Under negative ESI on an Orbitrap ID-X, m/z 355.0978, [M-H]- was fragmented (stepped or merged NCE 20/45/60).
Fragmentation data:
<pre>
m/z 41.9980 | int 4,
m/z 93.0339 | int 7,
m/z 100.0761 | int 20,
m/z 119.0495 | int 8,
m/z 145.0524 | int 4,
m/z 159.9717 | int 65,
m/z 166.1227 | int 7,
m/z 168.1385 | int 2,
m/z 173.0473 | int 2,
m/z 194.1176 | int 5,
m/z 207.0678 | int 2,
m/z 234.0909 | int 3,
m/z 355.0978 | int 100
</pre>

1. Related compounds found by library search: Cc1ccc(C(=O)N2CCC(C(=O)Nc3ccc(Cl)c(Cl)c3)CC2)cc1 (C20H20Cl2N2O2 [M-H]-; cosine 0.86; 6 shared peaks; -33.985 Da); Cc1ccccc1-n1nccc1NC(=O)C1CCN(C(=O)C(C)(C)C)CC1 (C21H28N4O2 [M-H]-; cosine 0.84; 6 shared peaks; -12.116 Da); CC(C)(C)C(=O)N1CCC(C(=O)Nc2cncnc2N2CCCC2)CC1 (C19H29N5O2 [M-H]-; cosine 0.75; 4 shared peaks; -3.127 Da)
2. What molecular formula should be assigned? C17H22Cl2N2O2
3. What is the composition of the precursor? C17H21Cl2N2O2-
4. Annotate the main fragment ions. 159.9717 C6H4Cl2N-, 100.0761 C5H10NO-, 93.0339 C6H5O-
5. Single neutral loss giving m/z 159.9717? C11H17NO2
6. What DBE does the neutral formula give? 7
7. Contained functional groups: amide; benzene ring; piperidine; aryl chloride
8. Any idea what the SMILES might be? CC(C)(C)C(=O)N1CCC(C(=O)Nc2ccc(Cl)c(Cl)c2)CC1
9. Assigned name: N-(3,4-dichlorophenyl)-1-(2,2-dimethylpropanoyl)piperidine-4-carboxamide
